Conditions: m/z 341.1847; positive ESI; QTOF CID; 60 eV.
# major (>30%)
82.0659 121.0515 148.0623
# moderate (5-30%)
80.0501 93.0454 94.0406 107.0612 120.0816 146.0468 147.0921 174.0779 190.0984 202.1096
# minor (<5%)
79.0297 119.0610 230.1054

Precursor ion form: [M+H]+
Which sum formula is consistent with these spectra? C16H20N8O
Contained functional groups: primary amine; piperidine
2D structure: n1ncn2nc(N3CCC(c4nc(C5(N)CCC5)no4)CC3)ccc12
